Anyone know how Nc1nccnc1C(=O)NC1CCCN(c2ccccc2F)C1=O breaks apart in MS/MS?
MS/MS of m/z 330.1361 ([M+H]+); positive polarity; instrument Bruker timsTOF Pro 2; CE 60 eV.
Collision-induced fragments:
164.088 (95, C10H11FN+), 162.072 (11, C10H9FN+), 149.064 (5, C9H8FN+), 148.056 (6, C9H7FN+), 136.056 (4, C8H7FN+), 124.056 (12, C7H7FN+), 122.040 (100, C7H5FN+), 109.045 (5, C7H6F+), 96.056 (9, C4H6N3+), 95.030 (20, C6H4F+), 94.040 (59, C4H4N3+), 67.029 (15)
CCS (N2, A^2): 174.6
